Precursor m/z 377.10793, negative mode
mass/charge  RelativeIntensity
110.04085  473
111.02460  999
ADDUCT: [M+Cl]-
FORMULA: C19H19FN2O3
FRAGMENTS: 111.02460 C6H4FO-
SMILES: O=C(COc1ccc(F)cc1)NC1CCC(=O)NC1c1ccccc1
INSTRUMENT: Orbitrap ID-X
COLLISION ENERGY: NCE 60%
